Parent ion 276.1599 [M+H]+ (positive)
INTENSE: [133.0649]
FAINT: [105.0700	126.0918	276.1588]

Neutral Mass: 275.1521
Candidate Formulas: C16H21NO3 (+1.7 ppm), C13H22FNO4 (-2.4 ppm), C11H22ClN5O (+4.9 ppm), C11H21F4NO2 (+6.5 ppm), C9H18FN7O2 (+7.4 ppm); 9 CHNOPSFCl formulas within 10 ppm
Formula: C16H21NO3
Fragments: 133.0649 C9H9O+, 126.0918 C7H12NO+, 105.0700 C8H9+
Smiles: CCN1CC(COC(=O)c2cccc(C)c2C)CC1=O
Instrument: Bruker timsTOF Pro 2
Collision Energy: 20 eV
Ccs: 164.6
